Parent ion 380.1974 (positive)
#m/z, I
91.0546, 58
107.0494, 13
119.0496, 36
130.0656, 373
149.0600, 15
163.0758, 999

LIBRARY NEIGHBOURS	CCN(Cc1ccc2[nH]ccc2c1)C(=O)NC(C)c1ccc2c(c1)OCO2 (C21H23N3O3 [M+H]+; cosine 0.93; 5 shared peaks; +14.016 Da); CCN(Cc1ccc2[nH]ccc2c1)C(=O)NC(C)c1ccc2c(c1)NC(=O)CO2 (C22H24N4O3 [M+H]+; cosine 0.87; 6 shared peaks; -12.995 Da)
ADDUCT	[M+H]+
FORMULA	C22H25N3O3
FRAGMENTS	163.0758 C10H11O2+, 130.0656 C9H8N+, 119.0496 C8H7O+, 91.0546 C7H7+
DIAGNOSTIC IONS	91.0546 = benzyl/tropylium
SMILES	CCN(Cc1ccc2[nH]ccc2c1)C(=O)NC(C)c1ccc2c(c1)OCCO2
INSTRUMENT	Bruker timsTOF Pro 2
COLLISION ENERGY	40 eV
CCS	190.8
